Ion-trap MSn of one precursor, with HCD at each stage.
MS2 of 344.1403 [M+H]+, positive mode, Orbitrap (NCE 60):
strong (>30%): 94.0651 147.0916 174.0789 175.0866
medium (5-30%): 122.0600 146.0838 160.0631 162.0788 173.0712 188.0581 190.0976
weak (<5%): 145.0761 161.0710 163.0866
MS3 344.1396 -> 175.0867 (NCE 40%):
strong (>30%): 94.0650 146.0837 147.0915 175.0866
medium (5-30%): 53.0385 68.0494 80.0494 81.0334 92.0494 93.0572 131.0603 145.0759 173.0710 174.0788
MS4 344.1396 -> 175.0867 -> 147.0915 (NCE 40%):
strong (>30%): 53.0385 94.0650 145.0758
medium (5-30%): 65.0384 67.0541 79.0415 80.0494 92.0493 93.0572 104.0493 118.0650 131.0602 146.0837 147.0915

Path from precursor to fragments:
C18H19FN3O3+ -(C8H8FNO2)-> C10H11N2O+ -(CO)-> C9H11N2+
formula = C18H18FN3O3
smiles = Cn1cc(-c2ccco2)nc1CCNC(=O)COc1ccc(F)cc1
